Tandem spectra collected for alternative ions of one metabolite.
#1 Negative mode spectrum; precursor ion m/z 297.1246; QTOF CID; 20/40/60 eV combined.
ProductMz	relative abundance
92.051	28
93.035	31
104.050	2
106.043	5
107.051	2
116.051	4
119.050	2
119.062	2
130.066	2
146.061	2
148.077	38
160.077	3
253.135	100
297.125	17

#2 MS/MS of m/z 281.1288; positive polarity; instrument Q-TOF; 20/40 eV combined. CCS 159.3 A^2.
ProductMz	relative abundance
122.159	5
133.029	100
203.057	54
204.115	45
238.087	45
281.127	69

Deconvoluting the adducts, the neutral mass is 298.1319 from 297.1246 as [M-H]-; 298.1321 from 281.1288 as [M+H-H2O]+.
- Provide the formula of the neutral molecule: C17H18N2O3
- Annotate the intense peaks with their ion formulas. from the [M-H]- precursor, 253.135 C16H17N2O-; 148.077 C9H10NO-; 106.043 C7H6O-; 93.035 C6H5O-; 92.051 C6H6N-
- Structure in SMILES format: O=C(O)c1cccc2c1OCCN(CCc1cccnc1)C2
